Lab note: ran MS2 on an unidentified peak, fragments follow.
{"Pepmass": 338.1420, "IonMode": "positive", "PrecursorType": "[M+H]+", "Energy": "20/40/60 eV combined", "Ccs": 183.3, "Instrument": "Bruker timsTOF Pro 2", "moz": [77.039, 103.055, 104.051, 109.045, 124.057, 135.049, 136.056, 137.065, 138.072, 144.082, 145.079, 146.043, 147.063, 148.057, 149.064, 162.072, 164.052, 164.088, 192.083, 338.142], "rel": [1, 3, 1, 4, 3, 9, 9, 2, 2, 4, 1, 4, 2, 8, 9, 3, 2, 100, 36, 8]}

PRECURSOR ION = C18H17FN5O+
FORMULA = C18H16FN5O
RDBE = 13
GROUPS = amide; benzene ring; aryl fluoride
NAME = 1-(6-fluoro-2,3-dihydro-1H-indol-1-yl)-2-(5-phenyl-2H-1,2,3,4-tetrazol-2-yl)propan-1-one
SMILES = c1c(F)ccc2c1N(C(=O)C(C)n1nnc(-c3ccccc3)n1)CC2
